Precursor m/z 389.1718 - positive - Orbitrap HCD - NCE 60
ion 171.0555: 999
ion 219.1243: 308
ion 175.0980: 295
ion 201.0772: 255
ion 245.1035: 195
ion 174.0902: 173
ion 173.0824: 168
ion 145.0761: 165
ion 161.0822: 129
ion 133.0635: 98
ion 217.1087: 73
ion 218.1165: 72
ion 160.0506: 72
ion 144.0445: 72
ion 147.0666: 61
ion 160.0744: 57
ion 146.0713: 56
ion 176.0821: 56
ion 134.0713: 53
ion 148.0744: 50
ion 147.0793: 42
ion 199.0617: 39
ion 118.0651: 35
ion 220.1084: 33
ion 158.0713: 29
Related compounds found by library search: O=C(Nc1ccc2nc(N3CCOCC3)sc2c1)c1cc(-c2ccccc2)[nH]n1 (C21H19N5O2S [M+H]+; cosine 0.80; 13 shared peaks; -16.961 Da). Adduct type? [M+H]+. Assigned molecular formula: C21H20N6O2. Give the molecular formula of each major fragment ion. 219.1243 C11H15N4O+, 175.0980 C9H11N4+, 171.0555 C10H7N2O+. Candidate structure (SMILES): O=C(Nc1ccc2nc(N3CCOCC3)[nH]c2c1)c1cn[nH]c1-c1ccccc1. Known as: N-[2-(morpholin-4-yl)-1H-1,3-benzodiazol-5-yl]-3-phenyl-1H-pyrazole-4-carboxamide.
